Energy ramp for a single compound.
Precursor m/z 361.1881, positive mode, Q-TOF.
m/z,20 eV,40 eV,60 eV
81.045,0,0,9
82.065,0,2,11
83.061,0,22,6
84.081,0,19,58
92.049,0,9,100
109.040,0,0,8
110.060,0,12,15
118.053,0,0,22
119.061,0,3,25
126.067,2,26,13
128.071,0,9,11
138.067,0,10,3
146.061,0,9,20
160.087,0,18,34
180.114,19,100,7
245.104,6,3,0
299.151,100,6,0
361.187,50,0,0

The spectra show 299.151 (C16H19N4O2+) as the strongest signal at low energy, with 92.049 (C6H6N+) taking its place at high energy.
adduct: [M+H]+
fragments: 299.151 C16H19N4O2+; 180.114 C9H14N3O+; 160.087 C9H10N3+; 146.061 C9H8NO+; 128.071 C6H10NO2+; 126.067 C5H8N3O+; 119.061 C7H7N2+; 118.053 C7H6N2+
formula: C18H24N4O4
name: 3-[4-(2-hydroxyethoxy)piperidine-1-carbonyl]-5-methyl-1-phenyl-1,4,5,6-tetrahydro-1,2,4-triazin-6-one
smiles: CC1NC(C(=O)N2CCC(OCCO)CC2)=NN(c2ccccc2)C1=O
